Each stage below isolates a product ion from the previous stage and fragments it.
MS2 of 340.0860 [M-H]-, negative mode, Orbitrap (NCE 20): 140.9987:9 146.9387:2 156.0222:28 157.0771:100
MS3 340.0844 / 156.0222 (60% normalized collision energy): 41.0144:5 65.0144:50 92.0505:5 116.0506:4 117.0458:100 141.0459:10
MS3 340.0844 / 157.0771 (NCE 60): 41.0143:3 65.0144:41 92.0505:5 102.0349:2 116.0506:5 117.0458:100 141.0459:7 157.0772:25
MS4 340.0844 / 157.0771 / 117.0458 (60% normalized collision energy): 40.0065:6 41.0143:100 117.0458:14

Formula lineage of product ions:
C18H15ClN3O2-, minus C11H8N2O gives C7H7ClNO-
C18H15ClN3O2-, minus C8H6ClNO2 gives C10H9N2-, minus C3H4 gives C7H5N2-
Q: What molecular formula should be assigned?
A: C18H16ClN3O2
Q: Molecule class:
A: Quinolines and derivatives
Q: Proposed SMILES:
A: COc1ccc(Cl)cc1NC(=O)Nc1cc(C)nc2ccccc12
